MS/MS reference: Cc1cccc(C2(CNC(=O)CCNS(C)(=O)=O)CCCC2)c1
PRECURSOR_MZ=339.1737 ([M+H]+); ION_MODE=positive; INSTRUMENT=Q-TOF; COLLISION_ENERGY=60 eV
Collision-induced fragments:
    77.0393,12
    79.0545,14
    81.0702,4
    91.0549,2
    103.0547,12
    105.0704,100
    108.0118,5
    131.0861,3
CCS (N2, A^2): 178.3
